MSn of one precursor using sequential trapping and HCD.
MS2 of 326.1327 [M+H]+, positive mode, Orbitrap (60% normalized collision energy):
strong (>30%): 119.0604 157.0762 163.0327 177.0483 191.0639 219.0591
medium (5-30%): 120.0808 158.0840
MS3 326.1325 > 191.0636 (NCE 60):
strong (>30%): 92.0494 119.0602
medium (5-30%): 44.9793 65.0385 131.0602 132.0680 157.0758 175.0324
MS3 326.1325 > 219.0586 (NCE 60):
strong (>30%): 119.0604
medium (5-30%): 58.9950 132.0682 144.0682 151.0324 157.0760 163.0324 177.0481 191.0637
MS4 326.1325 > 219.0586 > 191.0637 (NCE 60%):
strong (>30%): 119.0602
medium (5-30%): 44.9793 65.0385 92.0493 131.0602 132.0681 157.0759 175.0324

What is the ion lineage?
C18H20N3OS+ -(C8H9NO)-> C10H11N2S+
C18H20N3OS+ -(C7H9N)-> C11H11N2OS+ -(CO)-> C10H11N2S+
Best-fit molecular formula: C18H19N3OS
In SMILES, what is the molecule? CCn1c(SCC(=O)Nc2ccc(C)cc2)nc2ccccc21
